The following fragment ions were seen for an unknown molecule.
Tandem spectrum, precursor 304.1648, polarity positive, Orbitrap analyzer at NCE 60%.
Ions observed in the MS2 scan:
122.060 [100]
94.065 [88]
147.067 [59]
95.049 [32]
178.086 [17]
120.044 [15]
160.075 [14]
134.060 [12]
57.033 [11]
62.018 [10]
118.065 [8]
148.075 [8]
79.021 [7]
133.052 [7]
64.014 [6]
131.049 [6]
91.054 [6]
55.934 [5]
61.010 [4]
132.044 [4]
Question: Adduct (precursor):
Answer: [M+H]+
Question: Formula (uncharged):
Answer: C16H21N3O3
Question: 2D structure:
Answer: c12ccccc1N(Cc1nc(CC(C)C)no1)CC(CO)O2
